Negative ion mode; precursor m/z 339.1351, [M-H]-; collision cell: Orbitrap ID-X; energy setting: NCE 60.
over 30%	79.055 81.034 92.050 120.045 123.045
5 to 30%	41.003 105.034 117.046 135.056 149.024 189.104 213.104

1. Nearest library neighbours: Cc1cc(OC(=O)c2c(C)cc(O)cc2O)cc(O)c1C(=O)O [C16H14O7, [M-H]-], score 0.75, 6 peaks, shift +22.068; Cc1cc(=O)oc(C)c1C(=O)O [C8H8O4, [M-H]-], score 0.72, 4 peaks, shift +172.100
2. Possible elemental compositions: C19H20N2O4 (+0.2 ppm), C12H26ClN4O3P (-2.1 ppm), C15H24F3O3P (+2.5 ppm), C13H29N2O2PS2 (+4.6 ppm); 30 CHNOPSFCl formulas within 5 ppm
3. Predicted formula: C19H20N2O4
4. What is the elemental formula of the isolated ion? C19H19N2O4-
5. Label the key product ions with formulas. 123.045 C7H7O2-, 120.045 C7H6NO-, 117.046 C7H5N2-, 105.034 C7H5O-, 92.050 C6H6N-, 81.034 C5H5O-, 79.055 C6H7-, 41.003 C2HO-
6. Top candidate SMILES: Cc1cc(=O)oc(C)c1C(=O)Nc1ccccc1C(=O)N1CCCC1
